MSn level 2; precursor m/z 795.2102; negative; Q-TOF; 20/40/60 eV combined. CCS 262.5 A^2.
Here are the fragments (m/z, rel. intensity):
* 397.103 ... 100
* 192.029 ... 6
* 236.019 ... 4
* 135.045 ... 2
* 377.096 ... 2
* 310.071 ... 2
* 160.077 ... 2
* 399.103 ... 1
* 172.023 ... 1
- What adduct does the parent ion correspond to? [2M-H]-
- Exact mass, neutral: 398.1100
- Write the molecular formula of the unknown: C21H19FN2O3S
- Identify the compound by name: 3-(4-{2-[(2-fluorophenyl)methyl]-1,3-thiazole-4-carbonyl}morpholin-2-yl)phenol
- Inferred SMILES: O=C(c1csc(Cc2ccccc2F)n1)N1CCOC(c2cccc(O)c2)C1
